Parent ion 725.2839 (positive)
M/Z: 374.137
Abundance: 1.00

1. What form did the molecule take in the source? [2M+Na]+
2. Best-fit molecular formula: C21H21NO4
3. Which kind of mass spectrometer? Bruker timsTOF Pro 2
4. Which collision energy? 40 eV
5. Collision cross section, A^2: 269.0
